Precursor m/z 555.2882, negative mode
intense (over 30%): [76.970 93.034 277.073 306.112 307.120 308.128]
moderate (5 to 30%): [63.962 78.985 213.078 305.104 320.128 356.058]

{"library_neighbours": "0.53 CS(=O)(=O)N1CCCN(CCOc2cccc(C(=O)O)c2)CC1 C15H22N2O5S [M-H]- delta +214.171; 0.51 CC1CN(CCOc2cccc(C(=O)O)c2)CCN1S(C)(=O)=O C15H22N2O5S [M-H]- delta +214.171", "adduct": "[M-H]-", "neutral_mass": "556.2971", "candidate_formulas": "C20H44ClF3N6O6 (-1.5 ppm), C31H44N2O5S (-2.9 ppm), C21H43Cl2FN10O2 (+4.2 ppm); 139 CHNOPSFCl formulas within 5 ppm", "formula": "C31H44N2O5S", "fragments": "308.128 C19H18NO3-, 93.034 C6H5O-, 76.970 CHO2S-", "rdbe": "11", "name": "Dronedarone", "smiles": "CCCCc1oc2ccc(NS(C)(=O)=O)cc2c1C(=O)c1ccc(OCCCN(CCCC)CCCC)cc1", "instrument": "Orbitrap ID-X", "collision_energy": "60% (normalized)"}
